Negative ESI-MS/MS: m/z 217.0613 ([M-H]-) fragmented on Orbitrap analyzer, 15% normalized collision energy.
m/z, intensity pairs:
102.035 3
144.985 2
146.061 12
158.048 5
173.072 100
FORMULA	C11H10N2O3
PRECURSOR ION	C11H9N2O3-
FRAGMENTS	173.072 C10H9N2O-, 158.048 C9H6N2O-
RDBE	8
GROUPS	carboxylic acid; benzene ring
SMILES	c1ccc2c(CC(=O)O)nn(C)c(=O)c2c1
